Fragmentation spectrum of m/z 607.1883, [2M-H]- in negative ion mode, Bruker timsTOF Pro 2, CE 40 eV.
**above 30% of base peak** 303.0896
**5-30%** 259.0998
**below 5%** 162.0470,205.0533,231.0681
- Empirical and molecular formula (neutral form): C14H13FN4O3
- Can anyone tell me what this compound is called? (1s,3s)-3-[3-fluoro-4-(1H-1,2,4-triazol-1-yl)benzamido]cyclobutane-1-carboxylic acid
- Give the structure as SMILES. O=C(NC1CC(C(=O)O)C1)c1ccc(-n2cncn2)c(F)c1
